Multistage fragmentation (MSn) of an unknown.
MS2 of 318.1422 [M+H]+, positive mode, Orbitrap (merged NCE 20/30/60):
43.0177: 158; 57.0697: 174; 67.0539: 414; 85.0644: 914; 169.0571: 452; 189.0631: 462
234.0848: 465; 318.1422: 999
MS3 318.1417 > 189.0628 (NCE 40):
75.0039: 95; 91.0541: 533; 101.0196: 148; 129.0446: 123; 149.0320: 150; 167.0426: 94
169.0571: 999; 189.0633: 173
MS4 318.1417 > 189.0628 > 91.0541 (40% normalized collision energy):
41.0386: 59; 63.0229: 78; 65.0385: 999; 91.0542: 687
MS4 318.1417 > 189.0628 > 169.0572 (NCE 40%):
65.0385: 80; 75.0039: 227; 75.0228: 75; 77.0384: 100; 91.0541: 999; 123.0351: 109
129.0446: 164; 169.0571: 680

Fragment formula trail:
C14H19F3N3O2+ -(C6H11NO2)-> C8H8F3N2+ -(FH)-> C8H7F2N2+
Q: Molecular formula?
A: C14H18F3N3O2
Q: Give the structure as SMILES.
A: O=C(Cn1nc(C(F)(F)F)cc1C1CC1)NCC1CCCO1
Q: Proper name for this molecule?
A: 2-[5-cyclopropyl-3-(trifluoromethyl)-1H-pyrazol-1-yl]-N-(tetrahydro-2-furanylmethyl)acetamide
